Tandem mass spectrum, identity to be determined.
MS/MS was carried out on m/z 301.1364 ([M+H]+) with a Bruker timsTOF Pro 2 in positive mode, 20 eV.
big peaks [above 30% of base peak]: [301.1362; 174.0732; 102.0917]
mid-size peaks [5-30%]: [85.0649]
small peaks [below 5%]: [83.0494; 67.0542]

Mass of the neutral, [M+H]+ basis: 301.1364 - 1.0073 = 300.1291 Da
Taking C14H18F2N2O3 from the 35 candidates at 10 ppm (+1.9 ppm error, RDBE 6).
Identify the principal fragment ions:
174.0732 C8H10F2NO+, loss of C6H9NO2
102.0917 C5H12NO+, loss of C9H7F2NO2
85.0649 C5H9O+, loss of C9H10F2N2O2
83.0494 C5H7O+, loss of C9H12F2N2O2
Interpreted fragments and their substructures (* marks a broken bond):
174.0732 *NCCOc1ccc(F)cc1F
102.0917 *NCC1CCOC1
85.0649 *CC1CCOC1
83.0494 *CC1CCOC1
Spectrum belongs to 1-[2-(2,4-difluorophenoxy)ethyl]-3-[(oxolan-3-yl)methyl]urea (C14H18F2N2O3); structure given as O=C(NCCOc1ccc(F)cc1F)NCC1CCOC1.
